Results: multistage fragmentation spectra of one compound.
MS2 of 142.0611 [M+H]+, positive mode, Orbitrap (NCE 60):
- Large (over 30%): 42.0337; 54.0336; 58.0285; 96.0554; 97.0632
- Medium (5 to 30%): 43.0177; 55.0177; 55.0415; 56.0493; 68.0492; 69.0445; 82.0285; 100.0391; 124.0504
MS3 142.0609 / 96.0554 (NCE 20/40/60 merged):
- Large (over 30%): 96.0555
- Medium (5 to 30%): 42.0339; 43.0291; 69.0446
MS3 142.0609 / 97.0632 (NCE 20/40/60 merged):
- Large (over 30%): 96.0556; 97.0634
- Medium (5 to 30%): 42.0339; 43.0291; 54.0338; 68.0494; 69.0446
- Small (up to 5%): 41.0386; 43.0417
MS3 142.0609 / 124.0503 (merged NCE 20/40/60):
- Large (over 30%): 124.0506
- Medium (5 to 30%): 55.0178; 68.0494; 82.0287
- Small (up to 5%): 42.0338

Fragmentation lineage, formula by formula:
C5H8N3O2+, minus CH2O2 gives C4H6N3+
C5H8N3O2+, minus CHO2 gives C4H7N3+
C5H8N3O2+, minus H2O gives C5H6N3O+
Neutral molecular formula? C5H7N3O2. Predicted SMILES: Cn1nncc1CC(=O)O. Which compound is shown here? 2-(1-methyl-1H-1,2,3-triazol-5-yl)acetic acid.
